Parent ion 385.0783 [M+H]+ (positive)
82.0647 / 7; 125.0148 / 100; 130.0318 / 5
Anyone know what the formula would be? C17H18ClFN2O3S. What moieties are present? sulfonamide; benzene ring; pyridine; pyrrolidine; aryl fluoride; aryl chloride. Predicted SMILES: O=S(=O)(Cc1cccc(Cl)c1)N1CCC(COc2ccc(F)cn2)C1. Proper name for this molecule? 2-({1-[(3-chlorophenyl)methanesulfonyl]pyrrolidin-3-yl}methoxy)-5-fluoropyridine. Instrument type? Orbitrap ID-X. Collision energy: NCE 60.
